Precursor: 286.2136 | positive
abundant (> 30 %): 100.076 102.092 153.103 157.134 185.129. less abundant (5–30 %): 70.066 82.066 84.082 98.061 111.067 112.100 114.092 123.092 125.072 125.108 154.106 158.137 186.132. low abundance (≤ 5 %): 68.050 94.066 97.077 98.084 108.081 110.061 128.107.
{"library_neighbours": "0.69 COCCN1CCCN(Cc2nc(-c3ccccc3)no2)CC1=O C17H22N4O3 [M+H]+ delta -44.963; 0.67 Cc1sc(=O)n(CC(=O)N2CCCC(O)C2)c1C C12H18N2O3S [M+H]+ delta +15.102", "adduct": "[M+H]+", "formula": "C14H27N3O3", "rdbe": "3", "groups": "amide, lactam, methoxy, tertiary amine, piperazine", "smiles": "C(=O)(C(C)N1CCN(CCOC)C(=O)C1)N(C)C(C)C", "instrument": "Bruker timsTOF Pro 2", "collision_energy": "40 eV", "ccs": "169.3"}
